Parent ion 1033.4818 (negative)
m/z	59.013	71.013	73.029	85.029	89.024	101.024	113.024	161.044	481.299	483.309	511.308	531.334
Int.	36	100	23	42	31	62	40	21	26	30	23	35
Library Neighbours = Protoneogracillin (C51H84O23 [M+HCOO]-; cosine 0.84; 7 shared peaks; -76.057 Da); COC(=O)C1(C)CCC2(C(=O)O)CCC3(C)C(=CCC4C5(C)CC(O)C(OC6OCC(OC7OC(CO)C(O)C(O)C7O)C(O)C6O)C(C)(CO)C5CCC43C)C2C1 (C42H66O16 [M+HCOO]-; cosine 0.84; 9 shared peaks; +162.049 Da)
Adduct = [M+HCOO]-
Formula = C48H76O21
Fragments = 101.024 C4H5O3-, 85.029 C4H5O2-, 71.013 C3H3O2-
Np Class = Terpenoids; Triterpenoids; Oleanane triterpenoids
Smiles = COC(=O)C1(C)CCC2(C(=O)OC3OC(CO)C(O)C(O)C3O)CCC3(C)C(=CCC4C5(C)CC(O)C(OC6OCC(OC7OC(CO)C(O)C(O)C7O)C(O)C6O)C(C)(CO)C5CCC43C)C2C1
Name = Esculentoside H
Instrument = Orbitrap ID-X
Collision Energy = 60% (normalized)
